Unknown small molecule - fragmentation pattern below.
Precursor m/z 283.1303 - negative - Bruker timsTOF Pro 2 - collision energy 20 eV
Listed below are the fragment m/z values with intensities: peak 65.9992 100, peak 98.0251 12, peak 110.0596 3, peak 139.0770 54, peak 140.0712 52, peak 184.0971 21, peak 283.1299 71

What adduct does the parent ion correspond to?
[M-H]-
Which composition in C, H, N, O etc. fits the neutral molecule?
C13H20N2O5
Report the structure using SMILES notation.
COc1cc(C(=O)NC(CCO)C2CCOCC2)on1
Assigned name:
N-[3-hydroxy-1-(oxan-4-yl)propyl]-3-methoxy-1,2-oxazole-5-carboxamide
